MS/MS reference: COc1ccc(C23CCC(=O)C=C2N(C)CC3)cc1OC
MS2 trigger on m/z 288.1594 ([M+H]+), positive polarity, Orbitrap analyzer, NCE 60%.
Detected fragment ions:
- low (up to 5%): 151.0993,230.1178
- mid (5 to 30%): 44.0496,122.0965,133.0522,133.0888,135.0680,149.0837,217.1100,218.1180,243.1258,244.1333,288.1597
- high (over 30%): 148.0758,150.0915,272.1283
